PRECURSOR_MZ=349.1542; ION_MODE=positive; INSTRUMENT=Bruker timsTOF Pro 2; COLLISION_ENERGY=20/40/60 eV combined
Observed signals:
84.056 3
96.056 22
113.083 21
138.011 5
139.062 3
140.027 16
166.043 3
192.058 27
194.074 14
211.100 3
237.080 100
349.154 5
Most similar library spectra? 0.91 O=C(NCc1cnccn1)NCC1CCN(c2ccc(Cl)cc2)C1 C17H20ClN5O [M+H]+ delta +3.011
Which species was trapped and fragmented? [M+H]+
Monoisotopic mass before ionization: 348.1465
Which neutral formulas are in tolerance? C16H21ClN6O (+1.1 ppm), C14H25N2O6P (+5.5 ppm), C13H21FN4O6 (+6.9 ppm), C10H26Cl2N6O3 (+7.4 ppm), C19H17FN6 (-8.5 ppm); 66 CHNOPSFCl formulas within 10 ppm
What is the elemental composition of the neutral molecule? C16H21ClN6O
What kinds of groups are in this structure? aniline nitrogen; urea; benzene ring; pyrrolidine; aryl chloride
SMILES: Cc1n[nH]c(CNC(=O)NCC2CCN(c3ccccc3Cl)C2)n1
